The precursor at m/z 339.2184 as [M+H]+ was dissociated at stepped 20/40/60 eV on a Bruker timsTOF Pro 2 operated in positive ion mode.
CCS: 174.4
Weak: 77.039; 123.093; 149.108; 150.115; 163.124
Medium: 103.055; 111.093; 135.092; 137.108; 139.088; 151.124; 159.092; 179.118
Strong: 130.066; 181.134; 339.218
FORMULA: C20H26N4O
SMILES: C(C)(NCC1CCOC1c1c(C)nn(C)c1C)c1ccc(C#N)cc1
NAME: 4-[1-({[2-(1,3,5-trimethyl-1H-pyrazol-4-yl)oxolan-3-yl]methyl}amino)ethyl]benzonitrile
